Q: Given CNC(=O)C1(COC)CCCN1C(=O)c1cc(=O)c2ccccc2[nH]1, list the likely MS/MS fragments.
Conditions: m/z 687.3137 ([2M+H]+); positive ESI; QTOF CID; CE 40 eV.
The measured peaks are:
mz	norm. int.	label
344.1601	1.00	C18H22N3O4+
285.1236	0.96	C16H17N2O3+
313.1172	0.72	C17H17N2O4+
326.1505	0.41	C18H20N3O3+
114.0928	0.13	C6H12NO+
312.1216	0.03
CCS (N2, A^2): 248.6
